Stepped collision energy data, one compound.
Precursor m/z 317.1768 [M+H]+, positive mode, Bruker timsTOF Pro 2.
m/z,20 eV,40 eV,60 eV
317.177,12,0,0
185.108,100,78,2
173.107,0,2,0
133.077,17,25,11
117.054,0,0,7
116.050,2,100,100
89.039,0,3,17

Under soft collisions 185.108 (C12H13N2+) leads; under hard collisions 116.050 (C8H6N+) leads.
formula	C20H20N4
smiles	Cc1ccc2[nH]c(C3CCCN3Cc3ccc(C#N)cc3)nc2c1
